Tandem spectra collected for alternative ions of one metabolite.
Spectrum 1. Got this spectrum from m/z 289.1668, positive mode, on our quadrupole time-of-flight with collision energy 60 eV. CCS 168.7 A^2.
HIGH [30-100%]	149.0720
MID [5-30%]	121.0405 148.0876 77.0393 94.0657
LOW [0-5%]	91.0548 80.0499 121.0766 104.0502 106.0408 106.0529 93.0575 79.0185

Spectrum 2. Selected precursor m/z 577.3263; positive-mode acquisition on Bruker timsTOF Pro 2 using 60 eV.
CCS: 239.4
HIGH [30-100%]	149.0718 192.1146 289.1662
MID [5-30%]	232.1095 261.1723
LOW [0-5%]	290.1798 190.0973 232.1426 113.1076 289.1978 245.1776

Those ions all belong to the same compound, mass 288.1595 from 289.1668 as [M+H]+; 288.1595 from 577.3263 as [2M+H]+.
Formula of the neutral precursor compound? C15H20N4O2. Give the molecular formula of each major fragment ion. from the [2M+H]+ precursor, 289.1662 C15H21N4O2+, 261.1723 C14H21N4O+, 232.1095 C12H14N3O2+, 192.1146 C10H14N3O+, 149.0718 C8H9N2O+. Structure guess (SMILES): O=C(c1[nH]nc2c1CCCC2)N1CCN(C2CC2)C(=O)C1.
